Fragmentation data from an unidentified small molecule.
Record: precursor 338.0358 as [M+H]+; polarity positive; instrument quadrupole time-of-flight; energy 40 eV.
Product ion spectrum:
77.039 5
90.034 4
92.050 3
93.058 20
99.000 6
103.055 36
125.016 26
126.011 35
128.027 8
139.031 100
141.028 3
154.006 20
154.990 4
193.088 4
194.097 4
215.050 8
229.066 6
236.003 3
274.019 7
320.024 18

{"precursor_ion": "C16H14Cl2NO3+", "fragments": "139.031 C8H8Cl+, 126.011 C6H5ClN+, 125.016 C7H6Cl+, 103.055 C8H7+, 93.058 C6H7N+", "formula": "C16H13Cl2NO3", "groups": "carboxylic acid, amide, benzene ring, aryl chloride", "smiles": "O=C(CCc1cccc(Cl)c1)Nc1ccc(Cl)c(C(=O)O)c1"}
